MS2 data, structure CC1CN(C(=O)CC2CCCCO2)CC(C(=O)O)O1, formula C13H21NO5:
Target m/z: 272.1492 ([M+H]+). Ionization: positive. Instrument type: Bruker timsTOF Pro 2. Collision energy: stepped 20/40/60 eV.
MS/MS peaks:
intense (> 30 %) at m/z 85.066 [C5H9O+] / 146.082 [C6H12NO3+] / 272.150 [C13H22NO5+].
moderate (5–30 %) at m/z 72.082 [C4H10N+] / 79.055 [C6H7+] / 81.071 [C6H9+] / 100.076 [C5H10NO+] / 127.076 [C7H11O2+].
